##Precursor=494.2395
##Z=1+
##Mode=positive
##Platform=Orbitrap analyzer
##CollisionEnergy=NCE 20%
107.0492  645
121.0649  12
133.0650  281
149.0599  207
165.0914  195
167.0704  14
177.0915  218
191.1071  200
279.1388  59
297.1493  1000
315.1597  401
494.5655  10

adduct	[M+NH4]+
formula	C25H32O9
smiles	O=C(CCc1ccc(O)cc1)CC(CCc1ccc(O)cc1)OC1OC(CO)C(O)C(O)C1O
name	1,7-bis(4-hydroxyphenyl)-5-[(2R,3R,4S,5S,6R)-3,4,5-trihydroxy-6-(hydroxymethyl)oxan-2-yl]oxyheptan-3-one
